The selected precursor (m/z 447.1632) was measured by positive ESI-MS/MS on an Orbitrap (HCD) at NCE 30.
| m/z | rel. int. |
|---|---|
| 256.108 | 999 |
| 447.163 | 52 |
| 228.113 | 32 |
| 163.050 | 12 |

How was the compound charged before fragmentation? [M+H]+. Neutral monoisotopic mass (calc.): 446.1566. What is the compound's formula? C22H21F3N4O3. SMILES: COc1ccc(C(F)(F)F)cc1NC(=O)C1CCCN(c2ccc(-c3ccco3)nn2)C1.
